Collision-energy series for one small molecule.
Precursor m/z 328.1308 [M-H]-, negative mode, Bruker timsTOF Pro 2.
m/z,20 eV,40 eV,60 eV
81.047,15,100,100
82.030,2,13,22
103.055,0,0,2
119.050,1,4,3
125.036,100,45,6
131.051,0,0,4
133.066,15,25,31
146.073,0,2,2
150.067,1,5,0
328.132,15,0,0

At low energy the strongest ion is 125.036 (C5H5N2O2-), but at high energy 81.047 (C4H5N2-) outgrows it.
formula: C17H19N3O4
smiles: Cn1ncc(C(=O)O)c1C(=O)N1CCOC(C)(c2ccccc2)C1
